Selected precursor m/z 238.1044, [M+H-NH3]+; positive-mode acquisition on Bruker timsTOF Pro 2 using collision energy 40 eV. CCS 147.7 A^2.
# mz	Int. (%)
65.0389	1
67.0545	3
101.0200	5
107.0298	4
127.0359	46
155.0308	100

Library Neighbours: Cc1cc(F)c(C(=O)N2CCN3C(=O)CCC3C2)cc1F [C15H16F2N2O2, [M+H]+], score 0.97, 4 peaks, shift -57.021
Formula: C13H16F2N2O
Precursor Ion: C13H14F2NO+
Fragments: 155.0308 C8H5F2O+; 127.0359 C7H5F2+; 67.0545 C5H7+
Groups: amide, primary amine, benzene ring, aryl fluoride
Smiles: Cc1cc(F)c(C(=O)NCC2CC(N)C2)cc1F
Name: N-[(3-aminocyclobutyl)methyl]-2,5-difluoro-4-methylbenzamide
